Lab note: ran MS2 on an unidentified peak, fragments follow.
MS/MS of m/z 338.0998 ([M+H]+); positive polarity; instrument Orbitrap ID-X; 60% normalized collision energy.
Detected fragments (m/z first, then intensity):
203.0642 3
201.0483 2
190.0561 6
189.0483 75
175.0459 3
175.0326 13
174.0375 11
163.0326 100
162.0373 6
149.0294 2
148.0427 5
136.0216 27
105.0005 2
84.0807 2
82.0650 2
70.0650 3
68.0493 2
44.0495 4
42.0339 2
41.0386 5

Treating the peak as [M+H]+ leaves a neutral of 338.0998 - 1.0073 = 337.0925 Da.
44 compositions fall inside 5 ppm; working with C15H19N3O2S2 (+1.9 ppm; RDBE 8).
Fragment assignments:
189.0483 C10H9N2S+, loss of C5H11NO2S
175.0326 C9H7N2S+, loss of C6H13NO2S
174.0375 C10H8NS+, loss of C5H12N2O2S
163.0326 C8H7N2S+, loss of C7H13NO2S
136.0216 C7H6NS+, loss of C8H14N2O2S
Each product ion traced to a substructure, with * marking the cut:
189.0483 *C1CN(c2nc3ccccc3s2)C1
175.0326 *CN(C*)c1nc2ccccc2s1
136.0216 *c1nc2ccccc2s1
Correct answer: c1cccc2nc(N3CC(CN(C)S(=O)(=O)C4CC4)C3)sc12 with formula C15H19N3O2S2
